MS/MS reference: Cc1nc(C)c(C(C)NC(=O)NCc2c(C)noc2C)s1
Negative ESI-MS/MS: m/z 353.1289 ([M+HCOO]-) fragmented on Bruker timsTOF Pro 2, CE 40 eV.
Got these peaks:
70.9953; 49
96.0404; 5
96.0446; 34
112.0215; 54
114.0380; 43
121.0429; 5
123.0559; 52
134.0341; 4
134.0377; 5
138.0372; 7
140.0176; 23
155.0649; 100
194.0920; 6
198.0702; 29
CCS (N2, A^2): 253.1
